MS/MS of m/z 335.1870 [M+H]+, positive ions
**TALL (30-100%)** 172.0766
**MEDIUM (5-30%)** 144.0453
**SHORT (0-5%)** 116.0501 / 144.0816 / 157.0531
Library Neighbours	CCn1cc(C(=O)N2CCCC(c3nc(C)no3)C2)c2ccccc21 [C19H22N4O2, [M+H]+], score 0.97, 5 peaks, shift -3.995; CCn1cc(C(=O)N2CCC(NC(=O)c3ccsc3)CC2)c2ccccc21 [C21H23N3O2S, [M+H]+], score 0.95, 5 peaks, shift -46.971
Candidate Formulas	C20H22N4O (+1.1 ppm), C12H26N6O3S (+3.0 ppm), C9H25ClF2N8O (-3.2 ppm), C10H23FN10S (-4.4 ppm), C19H26O5 (+5.1 ppm); 34 CHNOPSFCl formulas within 10 ppm
Formula	C20H22N4O
Fragments	172.0766 C11H10NO+; 144.0453 C9H6NO+
Smiles	CCn1cc(C(=O)N2CCN(c3ccccn3)CC2)c2ccccc21
Name	1-ethyl-3-[4-(pyridin-2-yl)piperazine-1-carbonyl]-1H-indole
Instrument	Bruker timsTOF Pro 2
Collision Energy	40 eV
Ccs	177.8
